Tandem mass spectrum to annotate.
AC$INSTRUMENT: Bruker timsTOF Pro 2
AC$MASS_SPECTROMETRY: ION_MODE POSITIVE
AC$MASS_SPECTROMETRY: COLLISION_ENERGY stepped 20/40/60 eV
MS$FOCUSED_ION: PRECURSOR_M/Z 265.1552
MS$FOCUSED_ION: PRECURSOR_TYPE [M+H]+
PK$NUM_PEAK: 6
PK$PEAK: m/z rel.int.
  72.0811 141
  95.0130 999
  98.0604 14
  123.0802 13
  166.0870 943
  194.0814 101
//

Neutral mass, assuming [M+H]+: 265.1552 - 1.0073 = 264.1479 Da.
Formula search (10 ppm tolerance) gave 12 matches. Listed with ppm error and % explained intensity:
C7H20N8OS -0.6 ppm, 55%
C14H20N2O3 +2.0 ppm, 100%
C9H21ClN6O +5.2 ppm, 99%
C8H21N6O2P +5.9 ppm, 55%
C7H17FN8O2 +7.8 ppm, 55%
Equal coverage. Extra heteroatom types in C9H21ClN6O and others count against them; C14H20N2O3 stands (+2.0 ppm, RDBE 6).
Here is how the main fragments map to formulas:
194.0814 C10H12NO3+, loss of pyrrolidine (C4H9N)
166.0870 C9H12NO2+, loss of C5H9NO
95.0130 C5H3O2+, loss of C9H18N2O
72.0811 C4H10N+, loss of C10H11NO3; valine immonium
Cleaved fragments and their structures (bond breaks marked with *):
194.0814 *C(=O)C(NC(=O)c1ccco1)C(C)C
166.0870 *C(NC(=O)c1ccco1)C(C)C
95.0130 *C(=O)c1ccco1
72.0811 *N1CCCC1
Taken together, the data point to c1ccoc1C(=O)NC(C(=O)N1CCCC1)C(C)C (C14H20N2O3).
